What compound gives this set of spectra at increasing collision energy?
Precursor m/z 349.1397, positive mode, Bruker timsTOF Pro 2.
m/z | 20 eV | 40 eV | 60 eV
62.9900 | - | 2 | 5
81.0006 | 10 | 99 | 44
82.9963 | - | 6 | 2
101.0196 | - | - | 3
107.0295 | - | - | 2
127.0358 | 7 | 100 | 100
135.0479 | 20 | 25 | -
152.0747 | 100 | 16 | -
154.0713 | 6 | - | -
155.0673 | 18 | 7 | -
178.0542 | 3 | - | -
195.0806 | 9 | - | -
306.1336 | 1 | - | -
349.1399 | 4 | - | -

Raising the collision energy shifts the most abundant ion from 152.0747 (C5H14NO2S+) to 127.0358 (C7H5F2+).
Adduct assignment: [M+H]+. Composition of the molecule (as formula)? C15H22F2N2O3S. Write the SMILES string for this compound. CCC(NC(=O)NC(C)CCS(C)(=O)=O)c1ccc(F)cc1F. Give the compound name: 1-[1-(2,4-difluorophenyl)propyl]-3-(4-methanesulfonylbutan-2-yl)urea.
